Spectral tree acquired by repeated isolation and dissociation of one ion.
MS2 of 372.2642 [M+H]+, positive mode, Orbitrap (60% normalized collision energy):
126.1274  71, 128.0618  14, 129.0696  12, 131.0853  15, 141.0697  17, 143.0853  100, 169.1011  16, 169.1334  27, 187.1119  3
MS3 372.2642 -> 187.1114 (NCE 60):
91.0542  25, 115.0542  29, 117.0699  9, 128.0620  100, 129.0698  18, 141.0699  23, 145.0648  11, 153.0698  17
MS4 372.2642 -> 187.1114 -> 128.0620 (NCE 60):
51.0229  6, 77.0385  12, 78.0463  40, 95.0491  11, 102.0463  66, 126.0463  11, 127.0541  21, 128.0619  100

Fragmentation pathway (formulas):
C22H34N3O2+ -(C9H19N3O)-> C13H15O+ -(C3H7O)-> C10H8+
1. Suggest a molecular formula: C22H33N3O2
2. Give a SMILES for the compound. c12ccccc1CC1(CCOCC1)C2NC(=O)NC(C)CN1CCCCC1
